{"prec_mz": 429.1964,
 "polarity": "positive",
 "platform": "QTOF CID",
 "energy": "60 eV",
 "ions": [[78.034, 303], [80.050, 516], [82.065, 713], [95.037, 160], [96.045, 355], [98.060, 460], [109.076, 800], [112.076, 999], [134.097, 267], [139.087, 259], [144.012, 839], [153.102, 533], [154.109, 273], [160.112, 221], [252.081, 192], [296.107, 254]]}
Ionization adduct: [M+H]+. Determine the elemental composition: C22H28N4O3S. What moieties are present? amide; tertiary amine; sulfonamide; benzene ring; pyridine; piperidine. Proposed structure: O=C(NCCN1CCc2ccccc2C1)C1CCN(S(=O)(=O)c2cccnc2)CC1.
